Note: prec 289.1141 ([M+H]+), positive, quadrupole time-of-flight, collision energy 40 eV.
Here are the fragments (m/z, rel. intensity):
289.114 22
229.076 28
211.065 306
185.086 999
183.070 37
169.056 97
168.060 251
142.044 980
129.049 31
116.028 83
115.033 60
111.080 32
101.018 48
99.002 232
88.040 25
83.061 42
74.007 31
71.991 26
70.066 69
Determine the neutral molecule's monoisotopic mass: 288.1056. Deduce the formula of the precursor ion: C11H18FN4O2S+. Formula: C11H17FN4O2S. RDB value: 5. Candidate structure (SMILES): C1CN(c2nnc(C)s2)CCN1C(=O)OCCCF. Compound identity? 3-fluoropropyl 4-(5-methyl-1,3,4-thiadiazol-2-yl)piperazine-1-carboxylate.
